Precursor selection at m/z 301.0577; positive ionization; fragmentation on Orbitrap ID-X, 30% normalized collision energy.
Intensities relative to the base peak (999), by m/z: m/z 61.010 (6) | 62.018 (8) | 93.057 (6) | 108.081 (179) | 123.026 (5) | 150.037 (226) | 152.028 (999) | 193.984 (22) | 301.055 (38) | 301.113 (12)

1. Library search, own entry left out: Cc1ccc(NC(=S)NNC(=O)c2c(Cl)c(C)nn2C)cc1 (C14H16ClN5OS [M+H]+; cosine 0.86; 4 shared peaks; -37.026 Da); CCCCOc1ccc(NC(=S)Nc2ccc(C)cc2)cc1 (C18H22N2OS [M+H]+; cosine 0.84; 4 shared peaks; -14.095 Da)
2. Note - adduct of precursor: [M+H]+
3. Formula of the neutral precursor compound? C14H12N4S2
4. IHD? 11
5. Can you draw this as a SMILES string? Cc1ccc(NC(=S)Nc2ccc3nsnc3c2)cc1
